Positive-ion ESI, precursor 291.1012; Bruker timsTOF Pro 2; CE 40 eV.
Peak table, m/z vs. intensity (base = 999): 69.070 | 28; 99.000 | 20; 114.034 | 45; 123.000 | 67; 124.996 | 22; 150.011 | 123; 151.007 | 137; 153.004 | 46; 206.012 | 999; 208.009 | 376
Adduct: [M+H]+
Formula: C14H15ClN4O
Groups: amide, benzene ring, aryl chloride
Smiles: CC1(NC(=O)c2cnn(-c3ccc(Cl)cc3)n2)CCC1
